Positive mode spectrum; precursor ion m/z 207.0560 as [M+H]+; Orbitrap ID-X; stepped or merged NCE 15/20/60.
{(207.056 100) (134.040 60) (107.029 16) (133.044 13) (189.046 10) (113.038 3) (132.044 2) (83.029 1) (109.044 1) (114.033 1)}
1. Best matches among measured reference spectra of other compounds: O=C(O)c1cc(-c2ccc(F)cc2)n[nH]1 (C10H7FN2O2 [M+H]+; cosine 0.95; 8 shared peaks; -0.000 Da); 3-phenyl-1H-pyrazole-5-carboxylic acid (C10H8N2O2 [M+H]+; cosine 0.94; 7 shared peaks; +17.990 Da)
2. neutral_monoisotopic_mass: 206.0492
3. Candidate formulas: C7H11ClF4 (+0.9 ppm), C10H7FN2O2 (-2.1 ppm), C11H11O2P (-4.6 ppm); 5 CHNOPSFCl formulas within 5 ppm
4. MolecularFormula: C10H7FN2O2
5. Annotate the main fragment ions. 189.046 C10H6FN2O+
6. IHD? 8
7. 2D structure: O=C(O)c1cc(-c2ccccc2F)n[nH]1
